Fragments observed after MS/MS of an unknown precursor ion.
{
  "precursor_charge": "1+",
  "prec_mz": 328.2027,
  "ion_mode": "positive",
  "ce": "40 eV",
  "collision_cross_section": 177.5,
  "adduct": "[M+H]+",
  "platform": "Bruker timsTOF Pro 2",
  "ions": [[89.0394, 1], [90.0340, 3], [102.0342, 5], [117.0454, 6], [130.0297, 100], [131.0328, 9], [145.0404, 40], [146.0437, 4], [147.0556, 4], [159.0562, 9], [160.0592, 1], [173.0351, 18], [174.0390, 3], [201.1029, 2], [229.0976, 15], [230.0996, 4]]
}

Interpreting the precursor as [M+H]+ gives M = 328.2027 - 1.0073, i.e. 327.1954 Da.
Exam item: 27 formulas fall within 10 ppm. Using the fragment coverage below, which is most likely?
C11H27ClFN7O +1.4 ppm, 46%
C19H25N3O2 +2.3 ppm, 91%
C11H29N5O4S +4.3 ppm, 16%
C14H26ClN7 +4.9 ppm, 84%
Assigned: C19H25N3O2; ppm error +2.3; rings + double bonds 9.
Here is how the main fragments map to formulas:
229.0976 C13H13N2O2+, loss of C6H13N
173.0351 C9H5N2O2+, loss of C10H21N
159.0562 C9H7N2O+, loss of C10H19NO
147.0556 C8H7N2O+, loss of C11H19NO
145.0404 C8H5N2O+, loss of C11H21NO
130.0297 C8H4NO+, loss of C11H22N2O
117.0454 C7H5N2+, loss of C12H21NO2
These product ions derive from CC(C)Cn1nc(C(=O)N(C(C)C)C2CC2)c2ccccc2c1=O, molecular formula C19H25N3O2.
